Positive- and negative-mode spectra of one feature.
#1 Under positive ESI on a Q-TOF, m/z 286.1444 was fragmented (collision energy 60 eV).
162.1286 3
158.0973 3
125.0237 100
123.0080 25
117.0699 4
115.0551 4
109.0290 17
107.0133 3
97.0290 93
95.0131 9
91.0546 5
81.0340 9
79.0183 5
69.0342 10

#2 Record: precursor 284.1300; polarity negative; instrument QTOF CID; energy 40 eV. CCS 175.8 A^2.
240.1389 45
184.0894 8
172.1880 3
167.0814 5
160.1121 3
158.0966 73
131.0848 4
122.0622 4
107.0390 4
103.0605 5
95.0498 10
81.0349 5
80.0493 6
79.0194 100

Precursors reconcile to 285.1371 from 286.1444 as [M+H]+, 285.1373 from 284.1300 as [M-H]-.
1. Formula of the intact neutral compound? C17H19NO3
2. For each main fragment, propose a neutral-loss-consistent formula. from the [M-H]- precursor, 240.1389 C16H18NO-, 158.0966 C11H12N-, 81.0349 C5H5O-, 80.0493 C5H6N-, 79.0194 C5H3O-
3. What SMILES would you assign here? O=C(O)c1occc1CN1CCC(c2ccccc2)CC1
4. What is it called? 3-[(4-phenylpiperidin-1-yl)methyl]furan-2-carboxylic acid
